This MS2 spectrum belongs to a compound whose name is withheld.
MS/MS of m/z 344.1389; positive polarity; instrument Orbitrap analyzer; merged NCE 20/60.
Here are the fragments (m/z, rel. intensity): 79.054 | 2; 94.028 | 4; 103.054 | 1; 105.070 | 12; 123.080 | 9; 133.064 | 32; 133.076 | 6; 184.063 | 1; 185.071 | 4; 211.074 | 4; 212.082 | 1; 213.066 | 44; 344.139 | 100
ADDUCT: [M+H]+
FORMULA: C21H17N3O2
GROUPS: amide, benzene ring, pyridine
SMILES: Cc1cc(C)cc(C(=O)Nc2ccc(-c3nc4ncccc4o3)cc2)c1
